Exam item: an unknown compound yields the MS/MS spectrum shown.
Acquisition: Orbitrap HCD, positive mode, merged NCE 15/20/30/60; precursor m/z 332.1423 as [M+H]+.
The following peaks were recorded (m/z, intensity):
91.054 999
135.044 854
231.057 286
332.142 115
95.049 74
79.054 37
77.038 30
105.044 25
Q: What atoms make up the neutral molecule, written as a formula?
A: C17H21N3O2S
Q: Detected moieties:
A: amide; methoxy; benzene ring; piperidine
Q: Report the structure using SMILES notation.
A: CCc1nnc(C2CCN(C(=O)c3ccccc3OC)CC2)s1
